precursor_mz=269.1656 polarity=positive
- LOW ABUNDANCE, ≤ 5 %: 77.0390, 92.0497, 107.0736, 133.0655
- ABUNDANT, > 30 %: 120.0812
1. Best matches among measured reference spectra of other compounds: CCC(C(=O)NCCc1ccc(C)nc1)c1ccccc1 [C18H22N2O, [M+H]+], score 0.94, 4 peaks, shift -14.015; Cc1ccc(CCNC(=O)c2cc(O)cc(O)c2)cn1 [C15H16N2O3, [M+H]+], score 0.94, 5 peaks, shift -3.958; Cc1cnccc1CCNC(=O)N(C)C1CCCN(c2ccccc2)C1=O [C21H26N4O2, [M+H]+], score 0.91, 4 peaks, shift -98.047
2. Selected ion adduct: [M+H]+
3. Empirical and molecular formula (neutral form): C17H20N2O
4. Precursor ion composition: C17H21N2O+
5. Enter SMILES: CCc1ccc(C(=O)NCCc2ccc(C)nc2)cc1
6. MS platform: Bruker timsTOF Pro 2
7. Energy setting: 40 eV
8. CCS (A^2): 168.5
